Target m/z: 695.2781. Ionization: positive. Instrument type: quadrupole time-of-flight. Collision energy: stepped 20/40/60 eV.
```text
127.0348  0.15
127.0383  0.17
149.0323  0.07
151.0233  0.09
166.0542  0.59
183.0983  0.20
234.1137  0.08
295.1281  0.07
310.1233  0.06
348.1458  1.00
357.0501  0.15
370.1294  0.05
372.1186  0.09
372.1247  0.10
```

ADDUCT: [2M+H]+
FORMULA: C16H23F2NO3S
FRAGMENTS: 166.0542 C5H12NO3S+
RDBE: 5
GROUPS: amide; sulfone; benzene ring; aryl fluoride
NAME: N-[1-(2,4-difluorophenyl)-2,2-dimethylpropyl]-4-methanesulfonylbutanamide
SMILES: c1(F)ccc(C(NC(=O)CCCS(C)(=O)=O)C(C)(C)C)c(F)c1
